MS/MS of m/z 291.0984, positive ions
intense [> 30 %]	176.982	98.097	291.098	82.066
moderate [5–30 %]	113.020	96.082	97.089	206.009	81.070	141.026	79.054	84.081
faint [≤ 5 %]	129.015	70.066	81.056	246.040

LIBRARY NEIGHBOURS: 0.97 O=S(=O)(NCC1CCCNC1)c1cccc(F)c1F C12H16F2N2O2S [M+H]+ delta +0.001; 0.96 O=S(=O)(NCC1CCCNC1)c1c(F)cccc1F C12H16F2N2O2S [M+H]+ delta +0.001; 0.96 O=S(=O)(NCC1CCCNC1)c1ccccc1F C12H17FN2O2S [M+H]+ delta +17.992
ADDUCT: [M+H]+
CANDIDATE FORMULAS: C10H10F4N6 (+2.8 ppm), C12H16F2N2O2S (+3.7 ppm), C11H18ClF3O3 (+5.1 ppm), C12H11FN6O2 (-5.6 ppm); 45 CHNOPSFCl formulas within 10 ppm
FORMULA: C12H16F2N2O2S
FRAGMENTS: 176.982 C6H3F2O2S+; 113.020 C6H3F2+; 98.097 C6H12N+; 96.082 C6H10N+; 82.066 C5H8N+
GROUPS: secondary amine; sulfonamide; benzene ring; piperidine; aryl fluoride
SMILES: O=S(=O)(NCC1CCCNC1)c1cc(F)ccc1F
INSTRUMENT: Bruker timsTOF Pro 2
COLLISION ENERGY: 40 eV
CCS: 161.8
